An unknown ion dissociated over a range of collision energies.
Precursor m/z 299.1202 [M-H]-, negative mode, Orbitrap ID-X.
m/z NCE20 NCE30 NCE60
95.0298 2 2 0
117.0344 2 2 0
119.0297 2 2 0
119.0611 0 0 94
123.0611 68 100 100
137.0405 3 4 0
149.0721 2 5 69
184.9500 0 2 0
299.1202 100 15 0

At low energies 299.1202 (C17H16FN2O2-) dominates the spectrum; 123.0611 (C8H8F-) does so at high energies.
fragments	149.0721 C8H9N2O-; 123.0611 C8H8F-; 119.0611 C7H7N2-
formula	C17H17FN2O2
smiles	CC(C(=O)Nc1cnc2c(c1)COCC2)c1cccc(F)c1
